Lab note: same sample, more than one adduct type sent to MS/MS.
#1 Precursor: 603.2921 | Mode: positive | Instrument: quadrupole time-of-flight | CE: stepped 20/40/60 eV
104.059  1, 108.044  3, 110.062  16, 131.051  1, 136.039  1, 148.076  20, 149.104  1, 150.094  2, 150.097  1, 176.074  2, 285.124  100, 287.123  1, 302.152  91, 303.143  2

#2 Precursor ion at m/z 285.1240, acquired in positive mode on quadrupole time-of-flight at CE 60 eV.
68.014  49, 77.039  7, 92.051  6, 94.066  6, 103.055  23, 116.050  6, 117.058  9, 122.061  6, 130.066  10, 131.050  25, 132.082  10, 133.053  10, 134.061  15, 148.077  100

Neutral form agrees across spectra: 301.1424 from 603.2921 as [2M+H]+; 301.1433 from 285.1240 as [M+H-NH3]+.
Question: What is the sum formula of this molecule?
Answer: C16H19N3O3
Question: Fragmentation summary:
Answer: from the [2M+H]+ precursor, 302.152 C16H20N3O3+, 285.124 C16H17N2O3+, 148.076 C9H10NO+, 110.062 C6H8NO+
Question: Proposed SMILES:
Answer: CC(C)(N)c1cc(C(=O)N2CCCc3cccc(O)c32)on1
Question: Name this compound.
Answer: 1-[3-(2-aminopropan-2-yl)-1,2-oxazole-5-carbonyl]-1,2,3,4-tetrahydroquinolin-8-ol
